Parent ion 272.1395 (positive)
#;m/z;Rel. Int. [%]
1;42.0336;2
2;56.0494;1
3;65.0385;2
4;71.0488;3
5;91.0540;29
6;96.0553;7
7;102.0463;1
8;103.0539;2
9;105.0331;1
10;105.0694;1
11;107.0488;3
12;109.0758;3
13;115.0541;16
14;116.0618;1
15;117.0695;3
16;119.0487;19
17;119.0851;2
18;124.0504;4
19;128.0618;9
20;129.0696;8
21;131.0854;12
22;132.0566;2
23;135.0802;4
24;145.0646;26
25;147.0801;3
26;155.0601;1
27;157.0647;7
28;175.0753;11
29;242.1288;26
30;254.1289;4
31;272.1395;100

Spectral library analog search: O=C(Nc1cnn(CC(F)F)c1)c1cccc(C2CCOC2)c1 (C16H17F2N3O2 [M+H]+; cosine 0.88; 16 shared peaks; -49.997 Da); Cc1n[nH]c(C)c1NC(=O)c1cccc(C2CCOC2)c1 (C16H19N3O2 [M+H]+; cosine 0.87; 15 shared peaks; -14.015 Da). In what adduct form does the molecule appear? [M+H]+. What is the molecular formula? C15H17N3O2. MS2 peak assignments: 242.1288 C14H16N3O+; 145.0646 C10H9O+; 119.0487 C8H7O+; 115.0541 C9H7+; 91.0540 C7H7+. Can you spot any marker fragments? 91.0540 = benzyl/tropylium. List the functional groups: amide, benzene ring, pyrazole. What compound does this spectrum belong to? N-(1-methyl-1H-pyrazol-4-yl)-3-(oxolan-3-yl)benzamide. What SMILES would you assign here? Cn1cc(NC(=O)c2cccc(C3CCOC3)c2)cn1. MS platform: Orbitrap ID-X, MSn scans merged into one pseudo-MS2. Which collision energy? merged NCE 15/20/30/40/60.
